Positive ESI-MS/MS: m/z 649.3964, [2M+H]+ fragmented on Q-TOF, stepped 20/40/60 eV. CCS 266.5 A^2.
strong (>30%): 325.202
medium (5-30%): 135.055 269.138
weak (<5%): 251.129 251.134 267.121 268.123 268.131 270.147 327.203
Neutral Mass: 324.1950
Precursor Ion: C38H49N8O2+
Fragments: 325.202 C19H25N4O+; 269.138 C15H17N4O+; 135.055 C7H7N2O+
Formula: C19H24N4O
Rdbe: 10
Groups: amide; aniline nitrogen; benzene ring; pyridine
Smiles: CNc1ccc(C(=O)N2CCN(C(C)(C)C)c3ccccc32)cn1
